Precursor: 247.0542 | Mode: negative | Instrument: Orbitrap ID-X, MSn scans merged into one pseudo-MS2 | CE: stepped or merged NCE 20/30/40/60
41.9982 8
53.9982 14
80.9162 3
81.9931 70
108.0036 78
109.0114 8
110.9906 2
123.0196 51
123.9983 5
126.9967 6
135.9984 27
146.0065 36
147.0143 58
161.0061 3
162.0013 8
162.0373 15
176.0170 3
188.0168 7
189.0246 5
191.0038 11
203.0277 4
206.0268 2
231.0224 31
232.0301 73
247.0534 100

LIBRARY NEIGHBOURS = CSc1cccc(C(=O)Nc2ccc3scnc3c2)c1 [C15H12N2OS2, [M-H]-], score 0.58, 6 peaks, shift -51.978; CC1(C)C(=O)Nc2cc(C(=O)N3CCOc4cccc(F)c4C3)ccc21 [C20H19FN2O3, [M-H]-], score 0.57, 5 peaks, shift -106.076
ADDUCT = [M-H]-
NEUTRAL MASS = 248.0619
FORMULA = C12H12N2O2S
FRAGMENTS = 232.0301 C11H8N2O2S-, 231.0224 C11H7N2O2S-, 135.9984 C7H4OS-, 123.0196 C5H3N2O2-, 108.0036 C6H4S-
DIAGNOSTIC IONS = 41.9982 = cyanate
CLASS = Organooxygen compounds / Carbonyl compounds
GROUPS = ketone; thioether; benzene ring; imidazole
NAME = Enoximone
SMILES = CSc1ccc(C(=O)c2[nH]c(=O)[nH]c2C)cc1
